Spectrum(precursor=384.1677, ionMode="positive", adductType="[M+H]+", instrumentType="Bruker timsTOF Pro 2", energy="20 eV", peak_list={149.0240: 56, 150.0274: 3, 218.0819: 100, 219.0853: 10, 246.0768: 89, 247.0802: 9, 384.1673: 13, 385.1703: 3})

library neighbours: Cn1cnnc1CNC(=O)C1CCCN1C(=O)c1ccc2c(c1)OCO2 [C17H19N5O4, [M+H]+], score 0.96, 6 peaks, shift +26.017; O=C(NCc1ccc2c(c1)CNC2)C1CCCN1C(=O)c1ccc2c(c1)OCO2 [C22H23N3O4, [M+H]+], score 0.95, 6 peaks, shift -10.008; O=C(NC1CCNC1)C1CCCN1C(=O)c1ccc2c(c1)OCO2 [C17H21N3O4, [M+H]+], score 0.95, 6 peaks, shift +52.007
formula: C19H21N5O4
fragments: 246.0768 C14H8N5+, 218.0819 C12H12NO3+, 149.0240 C8H5O3+
groups: amide; benzene ring; pyrrolidine
smiles: Cc1nc2n(n1)CCN(C(=O)C1CCCN1C(=O)c1ccc3c(c1)OCO3)C2
